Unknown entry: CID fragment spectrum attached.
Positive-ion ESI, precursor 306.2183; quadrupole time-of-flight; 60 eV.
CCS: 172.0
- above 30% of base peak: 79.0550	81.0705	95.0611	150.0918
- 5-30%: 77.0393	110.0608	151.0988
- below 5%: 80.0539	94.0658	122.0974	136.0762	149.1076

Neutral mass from [M+H]+: 306.2183 - 1.0073 = 305.2110 Da.
9 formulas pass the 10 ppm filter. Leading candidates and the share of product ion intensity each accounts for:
C10H27N9S 0.0 ppm, 68%
C17H27N3O2 +2.3 ppm, 98%
C15H32NO3P -3.1 ppm, 50%
C10H24FN9O +7.3 ppm, 69%
C12H25F2N7 -9.6 ppm, 81%
The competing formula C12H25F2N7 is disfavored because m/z 110.0608, explained by C17H27N3O2 as C6H8NO+, is not a subformula ion of it.
Record: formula C17H27N3O2; mass accuracy +2.3 ppm; RDBE 6; chosen by fragment support.
Identify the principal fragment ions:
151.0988 C9H13NO+, loss of C8H15N2O
150.0918 C9H12NO+, loss of C8H16N2O
136.0762 C8H10NO+, loss of C9H18N2O
122.0974 C8H12N+, loss of C9H16N2O2
110.0608 C6H8NO+, loss of C11H20N2O
95.0611 C5H7N2+, loss of C12H21NO2
81.0705 C6H9+, loss of C11H19N3O2
79.0550 C6H7+, loss of C11H21N3O2
77.0393 C6H5+, loss of C11H23N3O2
Assign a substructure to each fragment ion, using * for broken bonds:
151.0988 *C1CCN(C(=O)C2(*)CCC2)C1
150.0918 *C1CCN(C(=O)C2(*)CCC2)C1
110.0608 *CC1CCN(C(*)=O)C1
95.0611 *Cc1cnn(C)c1
Everything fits COCCC1(C(=O)N2CCC(Cc3cnn(C)c3)C2)CCC1, a C17H27N3O2 molecule.
